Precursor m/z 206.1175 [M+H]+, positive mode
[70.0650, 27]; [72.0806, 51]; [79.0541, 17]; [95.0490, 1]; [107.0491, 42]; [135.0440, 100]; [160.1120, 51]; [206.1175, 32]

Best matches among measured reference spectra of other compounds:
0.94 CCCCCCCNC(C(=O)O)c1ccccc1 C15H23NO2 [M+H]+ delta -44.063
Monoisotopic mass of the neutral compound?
205.1103
Formulas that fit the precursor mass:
C12H15NO2 (-0.3 ppm), C5H15N7S (-3.6 ppm), C7H16ClN5 (+3.9 ppm)
From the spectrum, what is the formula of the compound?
C12H15NO2
Exercise: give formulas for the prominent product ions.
160.1120 C11H14N+, 135.0440 C8H7O2+, 107.0491 C7H7O+, 79.0541 C6H7+, 72.0806 C4H10N+, 70.0650 C4H8N+
Suggested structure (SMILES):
O=C(O)C(c1ccccc1)N1CCCC1
Instrument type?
Orbitrap ID-X
Collision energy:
NCE 30
